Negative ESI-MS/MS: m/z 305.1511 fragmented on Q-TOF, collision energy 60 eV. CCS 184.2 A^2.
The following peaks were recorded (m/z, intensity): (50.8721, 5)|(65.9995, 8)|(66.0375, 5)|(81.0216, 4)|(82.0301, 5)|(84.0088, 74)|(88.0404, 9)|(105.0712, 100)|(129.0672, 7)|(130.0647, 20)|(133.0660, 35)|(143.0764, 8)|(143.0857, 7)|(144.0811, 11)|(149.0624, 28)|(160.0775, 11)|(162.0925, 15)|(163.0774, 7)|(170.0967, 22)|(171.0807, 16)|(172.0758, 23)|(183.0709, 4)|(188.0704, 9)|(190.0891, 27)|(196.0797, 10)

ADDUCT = [M-H]-
FORMULA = C16H22N2O4
SMILES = Cc1ccc(C(=O)N2CC(O)C(N(C)CC(=O)O)C2)cc1C
